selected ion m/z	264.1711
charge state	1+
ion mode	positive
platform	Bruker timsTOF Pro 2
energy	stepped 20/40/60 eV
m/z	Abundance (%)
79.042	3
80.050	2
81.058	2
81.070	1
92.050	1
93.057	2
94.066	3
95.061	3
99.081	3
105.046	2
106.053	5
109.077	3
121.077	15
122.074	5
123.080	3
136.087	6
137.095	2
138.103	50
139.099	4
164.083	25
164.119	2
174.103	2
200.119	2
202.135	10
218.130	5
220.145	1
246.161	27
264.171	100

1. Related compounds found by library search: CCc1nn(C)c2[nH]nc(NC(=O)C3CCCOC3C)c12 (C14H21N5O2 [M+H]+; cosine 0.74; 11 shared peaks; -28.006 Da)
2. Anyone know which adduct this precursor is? [M+H]+
3. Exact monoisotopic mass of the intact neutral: 263.1634
4. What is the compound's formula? C14H21N3O2
5. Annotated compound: N-[5-(dimethylamino)pyridin-2-yl]-2-methyloxane-3-carboxamide
6. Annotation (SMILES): n1cc(N(C)C)ccc1NC(=O)C1CCCOC1C
